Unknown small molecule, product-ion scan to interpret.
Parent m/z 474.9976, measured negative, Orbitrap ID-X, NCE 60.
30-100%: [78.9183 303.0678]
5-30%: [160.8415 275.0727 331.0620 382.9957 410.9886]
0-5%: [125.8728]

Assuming [M+Cl]-, what neutral mass results? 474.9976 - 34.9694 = 440.0282 Da.
Elemental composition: C20H14BrFN4O2, -0.5 ppm, RDBE 15.
Taking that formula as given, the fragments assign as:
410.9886 C18H9BrFN4O2-, loss of C2H5Cl
331.0620 C18H8FN4O2-, loss of C2H6BrCl
78.9183 Br-, loss of C20H14ClFN4O2; bromide
Final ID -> Fc1ccc(-c2nc3cnc(Br)cn3c2Nc2ccc3c(c2)OCCO3)cc1 | C20H14BrFN4O2
